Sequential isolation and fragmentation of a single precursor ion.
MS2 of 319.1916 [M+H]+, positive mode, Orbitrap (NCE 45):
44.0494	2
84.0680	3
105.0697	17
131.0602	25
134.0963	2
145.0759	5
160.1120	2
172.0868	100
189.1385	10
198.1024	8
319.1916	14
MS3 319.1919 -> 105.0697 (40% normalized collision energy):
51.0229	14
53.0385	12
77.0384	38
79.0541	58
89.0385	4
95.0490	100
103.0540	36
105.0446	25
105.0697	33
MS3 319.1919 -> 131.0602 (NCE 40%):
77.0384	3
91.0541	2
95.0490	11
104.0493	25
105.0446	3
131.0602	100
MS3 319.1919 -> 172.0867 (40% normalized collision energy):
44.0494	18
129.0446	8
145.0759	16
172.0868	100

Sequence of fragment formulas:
C20H23N4+ -(C12H14N4)-> C8H9+
C20H23N4+ -(C12H16N2)-> C8H7N2+
C20H23N4+ -(C10H13N)-> C10H10N3+
{"formula": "C20H22N4", "smiles": "c1ccc(CCN2CCN(c3ncnc4ccccc34)CC2)cc1"}
